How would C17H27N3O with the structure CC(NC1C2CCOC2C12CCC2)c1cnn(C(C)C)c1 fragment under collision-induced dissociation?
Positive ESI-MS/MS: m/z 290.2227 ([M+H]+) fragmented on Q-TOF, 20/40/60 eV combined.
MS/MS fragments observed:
      M/Z Intensity       Ion
=============================
  69.0448        23   C3H5N2+
  91.0532         9     C7H7+
  95.0606        13   C5H7N2+
  97.0759         5   C5H9N2+
 109.1017         4    C8H13+
 137.0976         3   C9H13O+
 137.1052         3
 139.1235         9  C8H15N2+
 180.1382         3 C11H18NO+
 248.1771        11 C14H22N3O+
 290.2233       100 C17H28N3O+
Collision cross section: 176.6
